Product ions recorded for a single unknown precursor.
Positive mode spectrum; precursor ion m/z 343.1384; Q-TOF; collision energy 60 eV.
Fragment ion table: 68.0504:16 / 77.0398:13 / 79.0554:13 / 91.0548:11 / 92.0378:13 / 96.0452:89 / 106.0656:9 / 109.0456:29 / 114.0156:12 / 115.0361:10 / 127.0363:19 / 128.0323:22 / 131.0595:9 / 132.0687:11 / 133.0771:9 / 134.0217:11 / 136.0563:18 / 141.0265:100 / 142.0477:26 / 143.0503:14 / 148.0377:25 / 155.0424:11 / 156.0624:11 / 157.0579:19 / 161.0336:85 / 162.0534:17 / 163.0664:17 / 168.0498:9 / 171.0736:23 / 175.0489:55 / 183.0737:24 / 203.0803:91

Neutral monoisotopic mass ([M+H]+): 343.1384 - 1.0073 = 342.1311 Da
Candidate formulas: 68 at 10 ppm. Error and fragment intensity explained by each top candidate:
C10H15FN10O3 -0.4 ppm, 100%
C16H21F2N2O2P +0.7 ppm, 100%
C11H19N8O3P -1.9 ppm, 97%
C15H17F3N4O2 +2.2 ppm, 100%
C13H22F3N2O3P -2.6 ppm, 96%
Coverage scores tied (C15H17F3N4O2, C10H15FN10O3); formula set to C15H17F3N4O2 (+2.2 ppm, RDBE 8).
Which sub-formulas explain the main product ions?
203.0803 C9H10F3N2+, loss of C6H8N2O2
175.0489 C7H6F3N2+, loss of C8H12N2O2
168.0498 C8H6F2N2+, loss of C7H12FN2O2
163.0664 C9H8FN2+, loss of C6H10F2N2O2
156.0624 C8H8F2N+, loss of C7H10FN3O2
132.0687 C8H8N2+, loss of C7H10F3N2O2
68.0504 C4H6N+, loss of C11H12F3N3O2
The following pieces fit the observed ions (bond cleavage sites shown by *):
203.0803 *Cn1nc(C(F)(F)F)c2c1CCCC2
132.0687 *Cn1nc(*)c2c1CCCC2
Which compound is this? N-[(3-methyl-1,2-oxazol-5-yl)methyl]-2-[3-(trifluoromethyl)-4,5,6,7-tetrahydro-1H-indazol-1-yl]acetamide, C15H17F3N4O2, SMILES Cc1cc(CNC(=O)Cn2nc(C(F)(F)F)c3c2CCCC3)on1.
